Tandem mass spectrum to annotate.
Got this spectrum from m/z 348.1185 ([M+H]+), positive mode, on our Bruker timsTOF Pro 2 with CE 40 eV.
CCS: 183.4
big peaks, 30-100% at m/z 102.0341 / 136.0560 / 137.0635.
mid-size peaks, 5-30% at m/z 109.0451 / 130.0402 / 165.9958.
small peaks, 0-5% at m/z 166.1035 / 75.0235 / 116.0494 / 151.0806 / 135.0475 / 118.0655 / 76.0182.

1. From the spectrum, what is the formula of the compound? C17H18FN3O2S
2. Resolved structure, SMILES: CN(C)C(CNS(=O)(=O)c1cccc(C#N)c1)c1cccc(F)c1
